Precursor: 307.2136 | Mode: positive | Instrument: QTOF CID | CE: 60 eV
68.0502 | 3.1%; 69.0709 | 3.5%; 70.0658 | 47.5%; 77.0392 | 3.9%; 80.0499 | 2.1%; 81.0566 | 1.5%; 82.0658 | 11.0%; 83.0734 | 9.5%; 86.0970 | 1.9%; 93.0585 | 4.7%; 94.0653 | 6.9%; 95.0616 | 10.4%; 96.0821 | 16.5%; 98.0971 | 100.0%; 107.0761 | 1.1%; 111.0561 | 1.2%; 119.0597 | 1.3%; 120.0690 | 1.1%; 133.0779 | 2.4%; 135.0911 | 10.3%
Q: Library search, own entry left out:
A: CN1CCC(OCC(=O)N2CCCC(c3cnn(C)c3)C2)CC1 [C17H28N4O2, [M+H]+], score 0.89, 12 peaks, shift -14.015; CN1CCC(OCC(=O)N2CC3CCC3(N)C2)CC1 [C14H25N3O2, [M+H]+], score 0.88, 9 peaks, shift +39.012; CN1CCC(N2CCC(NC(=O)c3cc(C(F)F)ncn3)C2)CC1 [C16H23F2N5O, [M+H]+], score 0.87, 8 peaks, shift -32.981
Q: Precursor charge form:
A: [M+H]+
Q: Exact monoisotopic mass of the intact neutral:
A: 306.2056
Q: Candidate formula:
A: C16H26N4O2
Q: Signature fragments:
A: 70.0658 = pyrrolinium (proline/pyrrolidine immonium)
Q: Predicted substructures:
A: amide; tertiary amine; piperidine; pyrrolidine; pyrazole
Q: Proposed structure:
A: CN1CCC(OCC(=O)N2CCCC2c2cnn(C)c2)CC1
